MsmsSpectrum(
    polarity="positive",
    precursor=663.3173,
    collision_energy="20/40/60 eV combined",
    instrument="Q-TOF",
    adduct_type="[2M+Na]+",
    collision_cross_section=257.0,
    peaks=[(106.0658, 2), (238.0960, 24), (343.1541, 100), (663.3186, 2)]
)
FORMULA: C19H20N4O
FRAGMENTS: 343.1541 C19H20N4NaO+; 238.0960 C12H13N3NaO+
SMILES: c1cccnc1CCn1c(NC(=O)CC2CC2)nc2ccccc21
